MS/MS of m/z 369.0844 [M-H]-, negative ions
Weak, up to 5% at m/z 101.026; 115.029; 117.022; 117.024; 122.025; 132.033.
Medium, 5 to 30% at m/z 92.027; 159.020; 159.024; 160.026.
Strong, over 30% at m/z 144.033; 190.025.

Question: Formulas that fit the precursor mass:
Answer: C17H14N4O6 (+0.9 ppm), C12H17F3N4O4S (-1.6 ppm), C11H15N8O5P (+3.7 ppm), C16H23N2O2PS2 (-5.9 ppm); 145 CHNOPSFCl formulas within 10 ppm
Question: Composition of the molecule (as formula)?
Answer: C17H14N4O6
Question: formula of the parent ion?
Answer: C17H13N4O6-
Question: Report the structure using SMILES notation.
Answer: COc1ccc(-c2nonc2NC(=O)c2cccc([N+](=O)[O-])c2)cc1OC
Question: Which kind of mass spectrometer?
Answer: Bruker timsTOF Pro 2
Question: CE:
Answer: 60 eV
Question: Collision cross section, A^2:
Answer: 183.2
